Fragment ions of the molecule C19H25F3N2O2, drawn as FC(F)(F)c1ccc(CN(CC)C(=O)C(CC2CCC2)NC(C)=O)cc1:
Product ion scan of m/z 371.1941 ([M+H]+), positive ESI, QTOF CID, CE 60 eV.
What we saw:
above 30% of base peak: 98.0967 159.0421. 5-30%: 81.0701 109.0452. below 5%: 79.0549.
